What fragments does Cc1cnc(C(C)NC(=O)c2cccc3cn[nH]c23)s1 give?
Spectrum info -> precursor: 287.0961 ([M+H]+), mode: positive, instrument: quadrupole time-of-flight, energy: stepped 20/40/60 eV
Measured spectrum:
strong (>30%): 126.038 145.041
medium (5-30%): 117.046 90.035 287.097 73.012 162.067
